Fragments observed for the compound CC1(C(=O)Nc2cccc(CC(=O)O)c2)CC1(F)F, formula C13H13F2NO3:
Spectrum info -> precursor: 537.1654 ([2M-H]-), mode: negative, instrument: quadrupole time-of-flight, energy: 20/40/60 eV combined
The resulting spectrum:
mz_array = [156.082, 182.061, 184.077, 204.083, 224.090];
intensity_array = [7, 2, 45, 26, 100];
